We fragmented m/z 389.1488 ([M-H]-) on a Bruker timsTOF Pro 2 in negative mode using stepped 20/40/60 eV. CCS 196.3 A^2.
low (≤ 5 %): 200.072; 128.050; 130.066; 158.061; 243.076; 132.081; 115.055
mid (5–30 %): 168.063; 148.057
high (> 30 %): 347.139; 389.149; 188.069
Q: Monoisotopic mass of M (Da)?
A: 390.1555
Q: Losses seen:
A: C2H2O (ketene) to 347.139
Q: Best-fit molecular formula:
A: C21H21F3N2O2
Q: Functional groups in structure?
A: amide, benzene ring, trifluoromethyl
Q: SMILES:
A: CC(=O)N1Cc2ccccc2CC1C(=O)Nc1cccc(CCC(F)(F)F)c1
Q: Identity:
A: 2-acetyl-N-[3-(3,3,3-trifluoropropyl)phenyl]-1,2,3,4-tetrahydroisoquinoline-3-carboxamide
